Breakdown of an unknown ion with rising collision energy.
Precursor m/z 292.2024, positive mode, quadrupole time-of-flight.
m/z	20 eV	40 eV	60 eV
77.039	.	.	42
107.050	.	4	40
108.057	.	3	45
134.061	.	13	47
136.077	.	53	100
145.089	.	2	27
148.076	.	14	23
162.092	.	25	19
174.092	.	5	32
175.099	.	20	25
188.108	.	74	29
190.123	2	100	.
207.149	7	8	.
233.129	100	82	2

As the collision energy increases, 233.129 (C13H17N2O2+) gives way to 136.077 (C8H10NO+) as the dominant ion.
- which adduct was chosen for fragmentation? [M+H]+
- Base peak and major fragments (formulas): 233.129 C13H17N2O2+, 190.123 C12H16NO+, 188.108 C12H14NO+, 175.099 C11H13NO+, 174.092 C11H12NO+, 162.092 C10H12NO+, 148.076 C9H10NO+, 145.089 C10H11N+
- From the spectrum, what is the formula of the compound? C16H25N3O2
- Can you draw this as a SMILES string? COc1cccc(N2CCC(CNC(=O)NC(C)C)C2)c1
